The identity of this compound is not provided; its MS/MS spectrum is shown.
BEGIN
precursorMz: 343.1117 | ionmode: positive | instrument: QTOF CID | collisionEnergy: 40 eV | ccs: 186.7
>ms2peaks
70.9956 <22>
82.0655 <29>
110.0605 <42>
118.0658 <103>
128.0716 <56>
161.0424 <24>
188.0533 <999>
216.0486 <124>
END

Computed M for [M+H]+: 343.1117 - 1.0073 = 342.1044
Taking C18H18N2O3S from the 87 candidates at 10 ppm (+1.8 ppm error, RDBE 11).
Reading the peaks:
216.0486 C12H10NOS+, loss of C6H9NO2
188.0533 C11H10NS+, loss of C7H9NO3
128.0716 C6H10NO2+, loss of C12H9NOS
118.0658 C8H8N+, loss of C10H11NO3S
110.0605 C6H8NO+, loss of C12H11NO2S
Fragment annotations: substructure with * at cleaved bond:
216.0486 *C(=O)Cc1csc(-c2ccc(C)cc2)n1
188.0533 *Cc1csc(-c2ccc(C)cc2)n1
128.0716 *N1CC2C(C1)C2C(=O)O
Compound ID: (1R,5S,6R)-3-{2-[2-(4-methylphenyl)-1,3-thiazol-4-yl]acetyl}-3-azabicyclo[3.1.0]hexane-6-carboxylic acid; molecular formula C18H18N2O3S; SMILES Cc1ccc(-c2nc(CC(=O)N3CC4C(C3)C4C(=O)O)cs2)cc1
